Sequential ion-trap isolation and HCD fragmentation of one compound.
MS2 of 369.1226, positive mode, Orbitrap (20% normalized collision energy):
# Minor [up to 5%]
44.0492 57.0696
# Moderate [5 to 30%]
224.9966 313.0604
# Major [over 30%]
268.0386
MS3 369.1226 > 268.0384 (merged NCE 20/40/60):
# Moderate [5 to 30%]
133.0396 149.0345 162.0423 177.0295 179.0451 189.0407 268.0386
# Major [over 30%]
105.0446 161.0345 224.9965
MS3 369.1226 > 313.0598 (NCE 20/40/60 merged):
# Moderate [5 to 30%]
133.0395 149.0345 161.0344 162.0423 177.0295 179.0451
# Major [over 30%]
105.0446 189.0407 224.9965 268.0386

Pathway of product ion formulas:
C15H21N4O5S+ -(C5H11NO)-> C10H10N3O4S+
C15H21N4O5S+ -(C4H8)-> C11H13N4O5S+
Adduct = [M+H]+
Formula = C15H20N4O5S
Smiles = CC(NS(=O)(=O)c1ccc2[nH]c(=O)c(=O)[nH]c2c1)C(=O)NC(C)(C)C
